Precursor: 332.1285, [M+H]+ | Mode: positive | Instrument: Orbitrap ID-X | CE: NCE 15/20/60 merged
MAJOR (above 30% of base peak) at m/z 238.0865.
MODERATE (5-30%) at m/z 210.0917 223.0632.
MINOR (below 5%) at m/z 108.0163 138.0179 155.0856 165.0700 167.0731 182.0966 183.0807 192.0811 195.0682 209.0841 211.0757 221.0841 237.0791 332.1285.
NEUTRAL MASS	331.1208
FORMULA	C21H17NO3
RDBE	14
GROUPS	lactam; phenol; benzene ring
SMILES	c1(C2(c3ccc(O)cc3)C(=O)Nc3c(C)cccc32)ccc(O)cc1
NAME	BHPI
